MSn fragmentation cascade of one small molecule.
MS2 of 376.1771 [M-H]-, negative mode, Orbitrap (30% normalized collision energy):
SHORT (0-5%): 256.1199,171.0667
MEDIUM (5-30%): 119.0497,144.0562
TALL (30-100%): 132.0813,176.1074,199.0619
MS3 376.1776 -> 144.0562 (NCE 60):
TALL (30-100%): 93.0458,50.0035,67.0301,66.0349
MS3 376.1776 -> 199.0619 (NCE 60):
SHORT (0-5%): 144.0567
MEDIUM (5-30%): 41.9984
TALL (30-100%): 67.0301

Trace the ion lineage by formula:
C21H22N5O2- -(C13H16N2O2)-> C8H6N3-
C21H22N5O2- -(C11H15NO)-> C10H7N4O-
formula	C21H23N5O2
smiles	CC1CN(C(=O)NCc2ccc(-n3ccnc3)nc2)CC(c2ccccc2)O1
